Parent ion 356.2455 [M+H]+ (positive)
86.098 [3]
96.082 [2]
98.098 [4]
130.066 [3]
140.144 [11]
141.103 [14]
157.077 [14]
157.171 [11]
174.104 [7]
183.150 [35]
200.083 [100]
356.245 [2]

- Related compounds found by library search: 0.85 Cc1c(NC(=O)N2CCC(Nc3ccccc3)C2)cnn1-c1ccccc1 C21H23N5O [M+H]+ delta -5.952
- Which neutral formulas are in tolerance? C20H29N5O (+2.9 ppm), C14H31F2N5O3 (-3.6 ppm), C17H33N5OS (-6.6 ppm); 18 CHNOPSFCl formulas within 10 ppm
- Best-fit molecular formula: C20H29N5O
- Annotated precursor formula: C20H30N5O+
- Which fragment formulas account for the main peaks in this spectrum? 200.083 C11H10N3O+; 183.150 C10H19N2O+; 141.103 C7H13N2O+
- Resolved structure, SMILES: CC(C)N1CCCC(CNC(=O)NCc2ccccc2-n2ccnc2)C1
- MS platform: Bruker timsTOF Pro 2
- Which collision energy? 40 eV
- Collision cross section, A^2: 181.4
